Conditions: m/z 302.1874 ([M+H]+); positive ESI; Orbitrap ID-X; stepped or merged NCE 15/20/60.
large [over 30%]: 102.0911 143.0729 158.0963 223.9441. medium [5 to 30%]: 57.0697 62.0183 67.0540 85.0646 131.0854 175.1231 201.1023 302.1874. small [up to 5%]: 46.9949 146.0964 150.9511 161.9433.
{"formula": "C17H23N3O2", "smiles": "Cc1cccc2[nH]cc(CCNC(=O)NC3CCOCC3)c12"}
